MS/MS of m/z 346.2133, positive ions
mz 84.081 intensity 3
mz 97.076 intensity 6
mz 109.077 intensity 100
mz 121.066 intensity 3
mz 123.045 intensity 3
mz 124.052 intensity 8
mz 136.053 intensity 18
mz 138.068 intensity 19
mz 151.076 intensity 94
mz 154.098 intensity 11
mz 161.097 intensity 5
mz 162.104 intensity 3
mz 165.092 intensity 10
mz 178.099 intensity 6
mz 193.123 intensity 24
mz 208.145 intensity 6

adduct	[M+H]+
candidate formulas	C16H28FN3O4 (-1.0 ppm), C19H27N3O3 (+2.3 ppm), C19H27F4N (-5.6 ppm); 26 CHNOPSFCl formulas within 10 ppm
formula	C19H27N3O3
precursor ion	C19H28N3O3+
fragments	193.123 C12H17O2+; 165.092 C10H13O2+; 154.098 C7H12N3O+; 138.068 C6H8N3O+; 109.077 C6H9N2+
groups	amide, methoxy, benzene ring, pyrazole
smiles	COc1ccc(C(C)(C)CNC(=O)Cn2nc(C)cc2C)cc1OC
instrument	Bruker timsTOF Pro 2
collision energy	40 eV
ccs	176.9
